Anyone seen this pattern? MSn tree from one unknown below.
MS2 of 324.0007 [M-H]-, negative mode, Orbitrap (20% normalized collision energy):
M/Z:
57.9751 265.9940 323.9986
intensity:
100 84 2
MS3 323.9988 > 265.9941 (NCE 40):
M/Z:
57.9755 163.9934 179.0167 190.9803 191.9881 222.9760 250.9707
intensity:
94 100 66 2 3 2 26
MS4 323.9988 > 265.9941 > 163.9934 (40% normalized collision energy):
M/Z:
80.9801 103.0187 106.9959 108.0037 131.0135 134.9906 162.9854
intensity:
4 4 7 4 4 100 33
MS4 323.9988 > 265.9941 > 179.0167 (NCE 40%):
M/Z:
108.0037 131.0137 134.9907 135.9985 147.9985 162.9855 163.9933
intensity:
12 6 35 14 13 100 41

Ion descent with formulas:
C13H10NO5S2- -(C2H2O2)-> C11H8NO3S2- -(C2HNOS)-> C9H7O2S-
Formula: C13H11NO5S2
Smiles: COc1cc(C=C2SC(=S)NC2=O)ccc1OCC(=O)O
Name: IMR-1A
